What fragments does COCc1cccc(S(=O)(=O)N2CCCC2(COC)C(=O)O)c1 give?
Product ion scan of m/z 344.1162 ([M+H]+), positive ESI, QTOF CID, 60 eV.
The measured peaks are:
[77.0373 6][C6H5+] [77.0407 8] [80.0493 8][C5H6N+] [82.0658 32][C5H8N+] [84.0439 17][C4H6NO+] [89.0386 100][C7H5+] [114.0928 14][C6H12NO+] [147.0213 9]
